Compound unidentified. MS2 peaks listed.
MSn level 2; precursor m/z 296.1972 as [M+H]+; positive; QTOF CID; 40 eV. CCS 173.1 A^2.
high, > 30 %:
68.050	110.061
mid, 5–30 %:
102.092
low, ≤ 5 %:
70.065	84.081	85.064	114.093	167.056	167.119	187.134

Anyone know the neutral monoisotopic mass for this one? 295.1896
What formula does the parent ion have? C15H26N3O3+
If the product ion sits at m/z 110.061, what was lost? C9H18N2O2
Suggest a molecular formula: C15H25N3O3
Sum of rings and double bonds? 5
Anyone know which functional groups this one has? amide, tertiary amine
Top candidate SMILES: c1(C)onc(C)c1CN(C)C(C)C(=O)NCC1CCCO1
